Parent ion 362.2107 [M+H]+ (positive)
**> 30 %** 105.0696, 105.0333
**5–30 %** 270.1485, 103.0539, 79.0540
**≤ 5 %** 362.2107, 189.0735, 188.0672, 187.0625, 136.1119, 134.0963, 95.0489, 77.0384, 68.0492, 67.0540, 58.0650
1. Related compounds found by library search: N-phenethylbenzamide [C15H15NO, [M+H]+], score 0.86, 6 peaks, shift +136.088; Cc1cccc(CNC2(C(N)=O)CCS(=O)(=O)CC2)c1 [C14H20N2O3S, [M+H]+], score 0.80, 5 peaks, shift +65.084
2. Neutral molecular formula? C24H27NO2
3. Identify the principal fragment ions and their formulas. 270.1485 C17H20NO2+, 105.0696 C8H9+, 105.0333 C7H5O+, 103.0539 C8H7+, 79.0540 C6H7+
4. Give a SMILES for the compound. O=C(OC1C2CCC1C1CN(CCc3ccccc3)CC12)c1ccccc1
5. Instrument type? Orbitrap ID-X
6. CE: 60% (normalized)
